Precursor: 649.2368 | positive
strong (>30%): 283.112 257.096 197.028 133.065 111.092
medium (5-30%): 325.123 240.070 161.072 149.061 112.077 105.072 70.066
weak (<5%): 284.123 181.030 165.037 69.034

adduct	[2M+H]+
formula	C15H20N2O4S
precursor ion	C30H41N4O8S2+
smiles	CC1CC(=O)NCCN1S(=O)(=O)c1ccc2c(c1)CCCO2
name	1-(3,4-dihydro-2H-1-benzopyran-6-sulfonyl)-7-methyl-1,4-diazepan-5-one
instrument	Bruker timsTOF Pro 2
collision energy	60 eV
ccs	247.9
